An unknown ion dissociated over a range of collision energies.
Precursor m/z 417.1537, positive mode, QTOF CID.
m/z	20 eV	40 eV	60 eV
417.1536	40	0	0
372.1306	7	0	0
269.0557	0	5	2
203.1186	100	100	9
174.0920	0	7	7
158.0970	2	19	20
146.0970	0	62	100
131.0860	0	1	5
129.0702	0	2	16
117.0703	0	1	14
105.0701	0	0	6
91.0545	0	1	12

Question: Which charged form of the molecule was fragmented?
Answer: [M+H]+
Question: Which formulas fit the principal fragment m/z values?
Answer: 158.0970 C11H12N+, 146.0970 C10H12N+, 129.0702 C10H9+, 117.0703 C9H9+, 91.0545 C7H7+
Question: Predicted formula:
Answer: C21H19F3N4O2
Question: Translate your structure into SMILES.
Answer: c1(C2(C(N)=O)CCN(Cc3nc(-c4cccc(C(F)(F)F)c4)no3)C2)ccccc1
